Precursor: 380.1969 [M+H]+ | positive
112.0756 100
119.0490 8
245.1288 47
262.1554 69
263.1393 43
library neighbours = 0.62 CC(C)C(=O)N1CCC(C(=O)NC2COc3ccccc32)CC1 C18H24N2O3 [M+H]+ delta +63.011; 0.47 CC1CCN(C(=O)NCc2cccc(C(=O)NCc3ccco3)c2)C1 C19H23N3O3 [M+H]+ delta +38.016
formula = C22H25N3O3
smiles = O=C(NCc1ccccc1)C1CCN(C(=O)NC2COc3ccccc32)CC1
instrument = Orbitrap ID-X
collision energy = 15% (normalized)
